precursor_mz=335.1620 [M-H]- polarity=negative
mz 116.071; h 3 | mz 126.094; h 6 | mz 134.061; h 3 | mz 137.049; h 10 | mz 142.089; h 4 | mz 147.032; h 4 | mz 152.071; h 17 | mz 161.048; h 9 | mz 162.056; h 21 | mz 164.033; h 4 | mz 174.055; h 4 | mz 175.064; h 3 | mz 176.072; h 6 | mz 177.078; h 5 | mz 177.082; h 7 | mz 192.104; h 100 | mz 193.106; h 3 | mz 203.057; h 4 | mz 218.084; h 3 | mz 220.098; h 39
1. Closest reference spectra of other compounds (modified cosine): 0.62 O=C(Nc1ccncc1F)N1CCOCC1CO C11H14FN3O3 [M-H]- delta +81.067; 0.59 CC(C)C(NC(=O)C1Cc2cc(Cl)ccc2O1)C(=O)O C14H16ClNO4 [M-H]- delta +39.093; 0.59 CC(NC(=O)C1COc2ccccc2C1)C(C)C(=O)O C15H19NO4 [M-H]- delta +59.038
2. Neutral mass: 336.1685
3. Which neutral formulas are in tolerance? C17H24N2O5 (+2.2 ppm), C10H22ClFN10 (-2.6 ppm), C15H29FN2OS2 (-3.7 ppm); 39 CHNOPSFCl formulas within 10 ppm
4. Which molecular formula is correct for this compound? C17H24N2O5
5. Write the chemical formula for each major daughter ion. 220.098 C12H14NO3-, 192.104 C11H14NO2-, 162.056 C9H8NO2-, 152.071 C8H10NO2-, 137.049 C7H7NO2-
6. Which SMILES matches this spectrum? CCCN(CC(=O)O)C1CCN(c2cc(OC)cc(OC)c2)C1=O
7. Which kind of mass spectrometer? Bruker timsTOF Pro 2
8. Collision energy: 40 eV
9. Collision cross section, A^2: 185.7
